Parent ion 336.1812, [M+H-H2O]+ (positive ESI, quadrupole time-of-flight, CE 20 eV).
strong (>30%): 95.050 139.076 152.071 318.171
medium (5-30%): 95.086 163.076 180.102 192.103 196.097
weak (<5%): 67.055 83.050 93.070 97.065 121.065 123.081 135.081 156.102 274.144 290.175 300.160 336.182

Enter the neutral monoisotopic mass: 353.1852. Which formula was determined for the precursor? C19H22N5O+. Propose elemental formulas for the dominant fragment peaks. 192.103 C9H12N4O+; 180.102 C8H12N4O+; 163.076 C8H9N3O+; 152.071 C6H8N4O+; 139.076 C6H9N3O+. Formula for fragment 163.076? C8H9N3O+. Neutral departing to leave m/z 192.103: C10H10N. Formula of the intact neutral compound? C19H23N5O2. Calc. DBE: 11. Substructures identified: amide, secondary amine, benzene ring, furan. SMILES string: CCc1oc2ccccc2c1CN(C)C(=O)C1Cn2c(C)nnc2CN1. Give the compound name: N-[(2-ethyl-1-benzofuran-3-yl)methyl]-N,3-dimethyl-5H,6H,7H,8H-[1,2,4]triazolo[4,3-a]pyrazine-6-carboxamide.
